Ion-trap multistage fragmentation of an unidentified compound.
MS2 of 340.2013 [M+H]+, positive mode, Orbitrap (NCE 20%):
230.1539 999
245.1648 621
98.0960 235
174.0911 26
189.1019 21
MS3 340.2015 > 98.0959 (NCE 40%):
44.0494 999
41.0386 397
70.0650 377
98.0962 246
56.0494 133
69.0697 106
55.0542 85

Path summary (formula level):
C20H26N3O2+ -(C14H14N2O2)-> C6H12N+
{"formula": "C20H25N3O2", "smiles": "Cc1ccc(CC(=O)N2CCCC(COc3ncc(C)cn3)C2)cc1"}
